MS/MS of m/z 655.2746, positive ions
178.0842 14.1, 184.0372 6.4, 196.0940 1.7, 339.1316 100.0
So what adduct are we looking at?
[2M+Na]+
Neutral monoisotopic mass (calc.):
316.1423
Composition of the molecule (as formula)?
C17H20N2O4
Fragmentation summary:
339.1316 C17H20N2NaO4+, 178.0842 C8H13NNaO2+
Compound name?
3-[1-(1H-indol-5-yl)-N-(oxan-4-yl)formamido]propanoic acid
Structure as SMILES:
O=C(O)CCN(C(=O)c1ccc2[nH]ccc2c1)C1CCOCC1
Instrument:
Bruker timsTOF Pro 2
Energy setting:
40 eV
CCS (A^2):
251.2
